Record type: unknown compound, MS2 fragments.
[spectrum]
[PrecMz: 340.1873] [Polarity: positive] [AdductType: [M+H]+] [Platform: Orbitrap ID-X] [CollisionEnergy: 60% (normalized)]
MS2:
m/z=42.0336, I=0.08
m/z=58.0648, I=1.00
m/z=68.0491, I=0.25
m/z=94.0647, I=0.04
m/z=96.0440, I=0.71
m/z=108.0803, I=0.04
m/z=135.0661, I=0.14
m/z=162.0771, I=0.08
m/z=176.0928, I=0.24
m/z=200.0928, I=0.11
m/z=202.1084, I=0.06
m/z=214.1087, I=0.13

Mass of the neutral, [M+H]+ basis: 340.1873 - 1.0073 = 339.1800 Da
5 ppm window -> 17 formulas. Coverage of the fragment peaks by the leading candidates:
C16H25N3O5 +1.8 ppm, 74%
C17H21N7O -2.2 ppm, 100%
C14H27F2N3O2S +2.4 ppm, 74%
C19H24F3NO -2.9 ppm, 74%
C10H26N7O4P +4.8 ppm, 78%
The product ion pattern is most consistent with C17H21N7O (mass error -2.2 ppm, RDBE 11).
Sub-formulas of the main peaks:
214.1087 C11H12N5+, loss of C6H10N2O
200.0928 C10H10N5+, loss of C7H12N2O
176.0928 C8H10N5+, loss of C9H12N2O
162.0771 C7H8N5+, loss of C10H14N2O
135.0661 C6H7N4+, loss of C11H15N3O
96.0440 C5H6NO+, loss of C12H16N6
68.0491 C4H6N+, loss of C13H16N6O
58.0648 C3H8N+, loss of C14H14N6O
42.0336 C2H4N+, loss of C15H18N6O
Each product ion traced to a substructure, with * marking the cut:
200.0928 *C1CN(c2ncnc3c2ncn3C)CC1*
176.0928 *CN(C*)c1ncnc2c1ncn2C
135.0661 *c1ncnc2c1ncn2C
96.0440 *Cc1cc(C)no1
Everything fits C12CN(Cc3cc(C)no3)CC1CN(c1ncnc3c1ncn3C)C2, a C17H21N7O molecule.
